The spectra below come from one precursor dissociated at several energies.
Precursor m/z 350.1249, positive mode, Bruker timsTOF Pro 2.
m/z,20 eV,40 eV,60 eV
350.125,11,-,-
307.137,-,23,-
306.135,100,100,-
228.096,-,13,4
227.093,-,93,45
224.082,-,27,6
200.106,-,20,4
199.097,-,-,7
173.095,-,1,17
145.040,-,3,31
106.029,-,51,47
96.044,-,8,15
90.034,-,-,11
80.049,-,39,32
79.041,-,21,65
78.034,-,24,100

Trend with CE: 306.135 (C17H16N5O+) dominant early, 78.034 (C5H4N+) dominant late.
1. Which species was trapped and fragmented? [M+H]+
2. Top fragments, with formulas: 306.135 C17H16N5O+, 227.093 C12H11N4O+, 106.029 C6H4NO+, 96.044 C5H6NO+, 90.034 C6H4N+, 80.049 C5H6N+, 79.041 C5H5N+, 78.034 C5H4N+
3. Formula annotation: C18H15N5O3
4. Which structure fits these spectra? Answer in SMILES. O=C(Nc1cccc(-c2nc(C3CC3)n[nH]2)c1)c1ccnc(C(=O)O)c1
